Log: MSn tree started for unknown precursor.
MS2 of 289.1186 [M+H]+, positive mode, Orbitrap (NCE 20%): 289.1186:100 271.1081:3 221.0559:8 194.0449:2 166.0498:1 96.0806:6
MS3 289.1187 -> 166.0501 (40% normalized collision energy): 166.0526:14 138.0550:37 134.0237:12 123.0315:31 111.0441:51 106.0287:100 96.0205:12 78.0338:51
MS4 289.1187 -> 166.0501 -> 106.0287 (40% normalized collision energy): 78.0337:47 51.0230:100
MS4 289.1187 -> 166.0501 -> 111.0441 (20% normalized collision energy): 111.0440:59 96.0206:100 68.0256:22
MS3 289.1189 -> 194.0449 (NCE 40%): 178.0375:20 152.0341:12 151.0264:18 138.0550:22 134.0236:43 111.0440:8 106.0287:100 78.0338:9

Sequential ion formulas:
C15H17N2O4+ -(C7H9NO)-> C8H8NO3+ -(C2H4O2)-> C6H4NO+
C15H17N2O4+ -(C7H9NO)-> C8H8NO3+ -(C2HNO)-> C6H7O2+
C15H17N2O4+ -(C6H9N)-> C9H8NO4+
Q: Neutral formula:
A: C15H16N2O4
Q: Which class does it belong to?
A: 1,4-benzodiazepines
Q: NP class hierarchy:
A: Alkaloids; Anthranilic acid alkaloids
Q: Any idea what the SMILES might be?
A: CC=C1CC2C(=O)Nc3cc(O)c(OC)cc3C(=O)N2C1
Q: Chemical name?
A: Oxotomaymycin
